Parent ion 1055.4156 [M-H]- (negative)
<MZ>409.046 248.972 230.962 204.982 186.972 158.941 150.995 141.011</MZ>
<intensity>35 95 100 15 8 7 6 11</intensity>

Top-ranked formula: C52H74Cl2O18. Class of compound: Phenylpropanoids and polyketides > Macrolides and analogues. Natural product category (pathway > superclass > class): Polyketides > Macrolides > Ansa macrolides. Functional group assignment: ester, lactone, phenol, alcohol, methoxy, benzene ring, aryl chloride. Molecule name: Fidaxomicin. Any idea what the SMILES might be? CCc1c(Cl)c(O)c(Cl)c(O)c1C(=O)OC1C(C)OC(OCC2=CC=CCC(O)C(C)=CC(CC)C(OC3OC(C)(C)C(OC(=O)C(C)C)C(O)C3O)C(C)=CC(C)=CCC(C(C)O)OC2=O)C(OC)C1O. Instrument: Orbitrap ID-X. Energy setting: merged NCE 20/30/60.
